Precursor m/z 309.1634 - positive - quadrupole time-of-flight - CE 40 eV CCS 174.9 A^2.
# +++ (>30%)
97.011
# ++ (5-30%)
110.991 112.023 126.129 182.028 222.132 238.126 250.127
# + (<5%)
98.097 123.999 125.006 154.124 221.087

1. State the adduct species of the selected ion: [M+H]+
2. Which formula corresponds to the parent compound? C16H24N2O2S
3. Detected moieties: amide, piperidine, thiophene
4. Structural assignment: CCC1(C)CCCN(C(=O)c2ccc(CNC(C)=O)s2)C1
